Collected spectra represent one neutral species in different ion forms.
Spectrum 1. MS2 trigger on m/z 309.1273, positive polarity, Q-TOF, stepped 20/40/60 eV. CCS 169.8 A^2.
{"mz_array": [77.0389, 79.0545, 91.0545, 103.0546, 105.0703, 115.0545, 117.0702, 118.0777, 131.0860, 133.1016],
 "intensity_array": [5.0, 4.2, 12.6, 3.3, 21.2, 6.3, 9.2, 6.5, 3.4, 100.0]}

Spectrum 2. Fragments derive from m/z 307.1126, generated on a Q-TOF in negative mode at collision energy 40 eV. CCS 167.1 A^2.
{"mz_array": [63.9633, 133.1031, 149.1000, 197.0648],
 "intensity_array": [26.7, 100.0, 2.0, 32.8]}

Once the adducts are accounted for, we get 308.1200 from 309.1273 as [M+H]+; 308.1199 from 307.1126 as [M-H]-.
1. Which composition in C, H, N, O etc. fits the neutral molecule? C15H20N2O3S
2. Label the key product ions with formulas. from the [M+H]+ precursor, 133.1016 C10H13+, 118.0777 C9H10+, 117.0702 C9H9+, 115.0545 C9H7+, 77.0389 C6H5+
3. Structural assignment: Cc1cc(C)c(C)c(S(=O)(=O)Nc2c(C)noc2C)c1C
